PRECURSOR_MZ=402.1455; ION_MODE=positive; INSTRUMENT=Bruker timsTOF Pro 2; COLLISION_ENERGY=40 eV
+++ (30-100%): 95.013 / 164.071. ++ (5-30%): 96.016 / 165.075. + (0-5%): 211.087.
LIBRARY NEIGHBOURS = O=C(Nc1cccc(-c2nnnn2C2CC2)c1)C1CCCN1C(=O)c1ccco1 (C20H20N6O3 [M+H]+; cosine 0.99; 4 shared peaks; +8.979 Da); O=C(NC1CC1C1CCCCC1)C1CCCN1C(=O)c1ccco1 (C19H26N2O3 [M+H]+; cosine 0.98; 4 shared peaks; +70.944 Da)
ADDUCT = [M+H]+
CANDIDATE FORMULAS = C9H24F4N7O2PS (-0.9 ppm), C23H19N3O4 (+1.7 ppm), C10H23F4N5O5S (+6.5 ppm), C28H19NO2 (-8.4 ppm); 139 CHNOPSFCl formulas within 10 ppm
FORMULA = C23H19N3O4
SMILES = O=C(Nc1ccc(-c2nc3ccccc3o2)cc1)C1CCCN1C(=O)c1ccco1
